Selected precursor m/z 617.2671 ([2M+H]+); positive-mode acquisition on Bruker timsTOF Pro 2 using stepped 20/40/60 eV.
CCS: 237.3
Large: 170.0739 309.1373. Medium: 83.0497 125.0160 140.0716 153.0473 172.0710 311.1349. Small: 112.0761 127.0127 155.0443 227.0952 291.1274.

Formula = C16H21ClN2O2
Smiles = c1cccc(CC(C)NC(=O)CNC(=O)C2CC2C)c1Cl
